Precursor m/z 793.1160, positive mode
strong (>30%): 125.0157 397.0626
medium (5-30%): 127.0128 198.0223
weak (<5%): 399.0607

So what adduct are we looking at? [2M+H]+. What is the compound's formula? C17H17ClN2O5S. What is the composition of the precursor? C34H35Cl2N4O10S2+. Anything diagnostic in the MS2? 125.0157 = chlorobenzyl. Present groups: carboxylic acid, amide, sulfonamide, benzene ring, aryl chloride. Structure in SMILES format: CNS(=O)(=O)c1ccc(C(=O)N(CC(=O)O)Cc2ccc(Cl)cc2)cc1. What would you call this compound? 2-{N-[(4-chlorophenyl)methyl]-1-[4-(methylsulfamoyl)phenyl]formamido}acetic acid. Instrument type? Bruker timsTOF Pro 2. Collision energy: 20/40/60 eV combined. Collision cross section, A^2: 275.9.
